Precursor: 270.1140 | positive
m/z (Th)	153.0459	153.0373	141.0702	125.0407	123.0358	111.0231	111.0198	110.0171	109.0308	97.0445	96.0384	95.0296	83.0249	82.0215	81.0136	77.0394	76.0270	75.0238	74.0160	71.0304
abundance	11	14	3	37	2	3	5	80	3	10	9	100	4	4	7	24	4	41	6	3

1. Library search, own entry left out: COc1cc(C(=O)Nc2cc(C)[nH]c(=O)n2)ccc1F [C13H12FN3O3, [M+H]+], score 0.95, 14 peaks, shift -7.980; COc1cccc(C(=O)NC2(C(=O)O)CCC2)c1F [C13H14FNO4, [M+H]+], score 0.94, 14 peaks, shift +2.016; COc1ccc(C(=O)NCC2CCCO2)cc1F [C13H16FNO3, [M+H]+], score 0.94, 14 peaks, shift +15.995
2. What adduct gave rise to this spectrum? [M+H]+
3. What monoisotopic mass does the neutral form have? 269.1063
4. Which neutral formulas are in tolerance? C13H16FNO4 (+1.4 ppm), C9H21ClN3O2P (+2.7 ppm), C8H20ClN5OS (-3.7 ppm), C13H19NO3S (-6.8 ppm); 19 CHNOPSFCl formulas within 10 ppm
5. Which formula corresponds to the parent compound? C13H16FNO4
6. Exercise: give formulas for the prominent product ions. 125.0407 C7H6FO+; 110.0171 C6H3FO+; 97.0445 C6H6F+; 96.0384 C6H5F+; 95.0296 C6H4F+; 82.0215 C5H3F+; 81.0136 C5H2F+
7. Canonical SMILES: CC(C)(CNC(=O)c1ccc(F)c(OC)c1)C(=O)O
8. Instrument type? Bruker timsTOF Pro 2
9. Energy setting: 60 eV
10. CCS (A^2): 229.6
